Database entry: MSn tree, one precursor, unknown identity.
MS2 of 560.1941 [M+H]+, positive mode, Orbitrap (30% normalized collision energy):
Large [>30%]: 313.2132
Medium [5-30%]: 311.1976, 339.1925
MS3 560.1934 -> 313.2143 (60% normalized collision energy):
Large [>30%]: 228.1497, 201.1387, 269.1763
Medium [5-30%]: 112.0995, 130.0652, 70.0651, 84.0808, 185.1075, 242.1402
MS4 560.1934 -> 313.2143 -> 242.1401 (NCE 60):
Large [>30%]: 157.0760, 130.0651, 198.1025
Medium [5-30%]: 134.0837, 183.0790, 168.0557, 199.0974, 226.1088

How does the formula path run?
C26H32Cl2N7O3+ -(C9H7Cl2NO3)-> C17H25N6+ -(C4H9N)-> C13H16N5+
Top-ranked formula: C26H31Cl2N7O3. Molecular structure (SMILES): CCN1CCN(c2ccc(Nc3cc(N(C)C(=O)Nc4c(Cl)c(OC)cc(OC)c4Cl)ncn3)cc2)CC1. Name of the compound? Infigratinib.
